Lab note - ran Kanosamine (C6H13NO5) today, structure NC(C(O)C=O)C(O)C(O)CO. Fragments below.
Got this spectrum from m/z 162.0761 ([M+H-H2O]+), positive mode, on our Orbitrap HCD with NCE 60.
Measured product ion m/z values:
strong (>30%): 44.049 [C2H6N+] 56.049 [C3H6N+] 60.044 [C2H6NO+] 72.044 [C3H6NO+]
medium (5-30%): 41.038 [C3H5+] 42.034 [C2H4N+] 43.018 [C2H3O+] 55.017 [C3H3O+] 57.033 [C3H5O+] 68.049 [C4H6N+] 69.033 [C4H5O+] 84.044 [C4H6NO+]
